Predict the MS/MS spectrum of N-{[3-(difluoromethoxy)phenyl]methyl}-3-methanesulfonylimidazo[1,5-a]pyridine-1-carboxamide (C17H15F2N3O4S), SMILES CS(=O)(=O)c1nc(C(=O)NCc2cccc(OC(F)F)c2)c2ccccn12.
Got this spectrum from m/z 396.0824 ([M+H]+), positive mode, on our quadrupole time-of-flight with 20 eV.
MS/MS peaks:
396.083; 12 C17H16F2N3O4S+
376.077; 3 C17H15FN3O4S+
353.078; 18
333.072; 3
328.076; 3 C16H14N3O3S+
317.097; 31 C16H13F2N3O2+
285.070; 6
223.018; 100
157.046; 21 C8H7F2O+
